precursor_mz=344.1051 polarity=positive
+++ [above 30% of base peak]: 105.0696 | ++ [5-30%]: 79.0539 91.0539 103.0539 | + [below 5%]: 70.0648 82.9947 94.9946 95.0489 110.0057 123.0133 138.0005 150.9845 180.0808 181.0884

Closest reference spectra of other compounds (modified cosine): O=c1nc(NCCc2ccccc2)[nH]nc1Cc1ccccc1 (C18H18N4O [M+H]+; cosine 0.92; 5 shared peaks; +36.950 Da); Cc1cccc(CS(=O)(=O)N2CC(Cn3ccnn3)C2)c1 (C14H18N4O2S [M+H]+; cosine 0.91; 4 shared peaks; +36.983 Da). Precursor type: [M+H]+. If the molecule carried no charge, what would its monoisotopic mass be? 343.0991. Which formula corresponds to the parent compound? C17H17N3O3S. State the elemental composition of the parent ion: C17H18N3O3S+. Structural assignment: CCOC(=O)c1sc(C)c2c(=O)n(CCc3ccccc3)nnc12. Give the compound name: ethyl 5-methyl-4-oxo-3-(2-phenylethyl)-3,4-dihydrothieno[3,4-d][1,2,3]triazine-7-carboxylate. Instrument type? Orbitrap ID-X. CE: NCE 60.
